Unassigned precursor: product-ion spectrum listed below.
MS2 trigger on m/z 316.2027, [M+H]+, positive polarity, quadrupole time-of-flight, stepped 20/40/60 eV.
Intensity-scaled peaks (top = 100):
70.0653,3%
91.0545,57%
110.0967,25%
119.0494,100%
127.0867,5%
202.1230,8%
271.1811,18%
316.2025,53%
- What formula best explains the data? C18H25N3O2
- Identity: 1-[1-(2-methylbenzoyl)piperidin-4-yl]pyrrolidine-2-carboxamide
- Give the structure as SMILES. Cc1ccccc1C(=O)N1CCC(N2CCCC2C(N)=O)CC1
